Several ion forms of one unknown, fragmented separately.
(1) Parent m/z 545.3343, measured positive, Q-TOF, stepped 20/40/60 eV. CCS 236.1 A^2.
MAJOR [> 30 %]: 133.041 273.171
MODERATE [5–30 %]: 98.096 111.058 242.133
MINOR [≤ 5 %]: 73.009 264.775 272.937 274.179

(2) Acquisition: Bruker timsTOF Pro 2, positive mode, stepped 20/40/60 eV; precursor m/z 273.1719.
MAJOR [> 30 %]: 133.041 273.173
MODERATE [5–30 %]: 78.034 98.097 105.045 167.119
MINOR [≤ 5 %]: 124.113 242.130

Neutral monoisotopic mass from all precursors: 272.1635 from 545.3343 as [2M+H]+; 272.1646 from 273.1719 as [M+H]+.
{"formula": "C15H20N4O", "fragments": "from the [2M+H]+ precursor, 273.171 C15H21N4O+, 133.041 C7H5N2O+, 98.096 C6H12N+", "smiles": "CN1C2CCC1CN(C(=O)c1cc(C#N)cn1C)CC2"}
